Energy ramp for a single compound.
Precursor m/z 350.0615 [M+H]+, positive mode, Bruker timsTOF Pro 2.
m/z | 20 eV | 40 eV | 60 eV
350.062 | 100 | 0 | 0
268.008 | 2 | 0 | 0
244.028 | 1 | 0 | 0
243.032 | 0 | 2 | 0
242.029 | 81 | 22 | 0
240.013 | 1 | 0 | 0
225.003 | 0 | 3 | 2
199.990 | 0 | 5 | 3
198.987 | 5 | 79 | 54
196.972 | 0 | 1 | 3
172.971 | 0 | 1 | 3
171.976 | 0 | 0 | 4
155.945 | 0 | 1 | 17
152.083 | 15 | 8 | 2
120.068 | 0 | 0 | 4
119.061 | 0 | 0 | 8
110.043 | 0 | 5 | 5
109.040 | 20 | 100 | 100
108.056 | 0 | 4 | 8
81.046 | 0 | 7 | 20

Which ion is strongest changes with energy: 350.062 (C14H17BrN5O+) at the low end, 109.040 (C5H5N2O+) at the high end.
1. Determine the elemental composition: C14H16BrN5O
2. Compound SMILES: Brc1ccc(N2CCN(C(=O)c3c[nH]c(C)n3)CC2)nc1
